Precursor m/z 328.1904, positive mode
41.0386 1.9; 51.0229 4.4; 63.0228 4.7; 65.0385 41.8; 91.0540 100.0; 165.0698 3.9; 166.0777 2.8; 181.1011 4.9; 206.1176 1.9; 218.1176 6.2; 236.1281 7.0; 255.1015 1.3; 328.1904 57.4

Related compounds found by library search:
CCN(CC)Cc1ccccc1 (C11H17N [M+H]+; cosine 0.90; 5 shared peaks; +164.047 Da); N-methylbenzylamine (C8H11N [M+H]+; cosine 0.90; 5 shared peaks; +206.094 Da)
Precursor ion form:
[M+H]+
What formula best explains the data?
C20H25NO3
Precursor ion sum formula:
C20H26NO3+
Signature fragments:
91.0540 = benzyl/tropylium
Substructure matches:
alcohol; tertiary amine; benzene ring; morpholine
What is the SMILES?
OCC1CN(Cc2ccccc2)CC(COCc2ccccc2)O1
MS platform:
Orbitrap ID-X, MSn scans merged into one pseudo-MS2
CE:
NCE 20/30/40/60 merged
